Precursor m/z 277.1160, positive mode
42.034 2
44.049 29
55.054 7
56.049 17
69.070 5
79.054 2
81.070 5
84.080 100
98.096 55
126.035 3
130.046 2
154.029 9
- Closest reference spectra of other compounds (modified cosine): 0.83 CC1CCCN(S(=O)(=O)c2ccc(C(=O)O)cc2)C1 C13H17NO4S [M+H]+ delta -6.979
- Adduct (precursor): [M+H]+
- Formulas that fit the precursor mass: C12H15F3N2O2 (+0.6 ppm), C17H18ClF (+2.2 ppm), C9H16F4N2O3 (-3.6 ppm), C8H17N6O3P (-4.5 ppm); 11 CHNOPSFCl formulas within 5 ppm
- Anyone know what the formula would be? C12H15F3N2O2
- Major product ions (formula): 154.029 C7H5FNO2+, 98.096 C6H12N+, 84.080 C5H10N+, 56.049 C3H6N+, 44.049 C2H6N+
- Which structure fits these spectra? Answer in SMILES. O=C(O)c1cn(CC2CCCCN2)cc1C(F)(F)F
- Instrument: Orbitrap ID-X
- Energy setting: NCE 60%
